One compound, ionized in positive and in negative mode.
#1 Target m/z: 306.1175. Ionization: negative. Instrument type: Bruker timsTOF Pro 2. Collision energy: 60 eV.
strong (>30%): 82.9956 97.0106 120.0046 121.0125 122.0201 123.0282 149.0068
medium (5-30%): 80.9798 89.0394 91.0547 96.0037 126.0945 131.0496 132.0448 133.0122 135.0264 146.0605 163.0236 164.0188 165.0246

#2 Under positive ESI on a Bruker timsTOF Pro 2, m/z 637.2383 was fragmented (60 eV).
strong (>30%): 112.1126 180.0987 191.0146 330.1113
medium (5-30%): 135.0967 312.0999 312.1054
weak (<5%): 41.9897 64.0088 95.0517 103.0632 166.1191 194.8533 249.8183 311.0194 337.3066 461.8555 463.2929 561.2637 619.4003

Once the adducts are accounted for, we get 307.1248 from 306.1175 as [M-H]-, 307.1245 from 637.2383 as [2M+Na]+.
FORMULA: C16H21NO3S
FRAGMENTS: from the [M-H]- precursor, 149.0068 C8H5OS-; 123.0282 C7H7S-; 122.0201 C7H6S-; 121.0125 C7H5S-; 120.0046 C7H4S-
SMILES: O=C(O)CN(C(=O)C1CC1c1ccsc1)C1CCCCC1
NAME: rac-2-{N-cyclohexyl-1-[(1R,2R)-2-(thiophen-3-yl)cyclopropyl]formamido}acetic acid
